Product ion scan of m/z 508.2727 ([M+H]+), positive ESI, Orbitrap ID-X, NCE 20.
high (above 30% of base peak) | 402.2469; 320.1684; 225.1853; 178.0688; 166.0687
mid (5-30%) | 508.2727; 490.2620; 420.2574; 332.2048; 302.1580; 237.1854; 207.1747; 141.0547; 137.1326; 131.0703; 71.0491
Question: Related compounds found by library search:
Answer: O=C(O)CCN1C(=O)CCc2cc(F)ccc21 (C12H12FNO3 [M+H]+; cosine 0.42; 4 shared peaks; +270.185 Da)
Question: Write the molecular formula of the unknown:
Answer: C27H41NO6S
Question: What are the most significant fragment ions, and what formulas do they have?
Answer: 490.2620 C27H40NO5S+
Question: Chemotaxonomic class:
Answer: Phenylpropanoids and polyketides > Macrolides and analogues > Epothilones and analogues
Question: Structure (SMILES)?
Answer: Cc1nc(C=C(C)C2CC3OC3(C)CCCC(C)C(O)C(C)C(=O)C(C)(C)C(O)CC(=O)O2)cs1
Question: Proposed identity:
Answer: Epothilone B
Question: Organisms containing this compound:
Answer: Sorangium cellulosum, Myxococcus xanthus
